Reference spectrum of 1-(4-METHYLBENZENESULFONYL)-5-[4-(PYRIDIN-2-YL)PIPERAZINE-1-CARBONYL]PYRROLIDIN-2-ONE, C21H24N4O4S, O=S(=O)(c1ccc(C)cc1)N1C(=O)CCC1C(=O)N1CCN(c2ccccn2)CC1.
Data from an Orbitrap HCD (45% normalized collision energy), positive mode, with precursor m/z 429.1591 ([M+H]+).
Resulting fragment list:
| m/z | rel. int. |
|---|---|
| 91.0541 | 51 |
| 95.0603 | 18 |
| 107.0604 | 20 |
| 109.0647 | 60 |
| 119.0603 | 100 |
| 120.0681 | 15 |
| 121.0761 | 18 |
| 155.0161 | 78 |
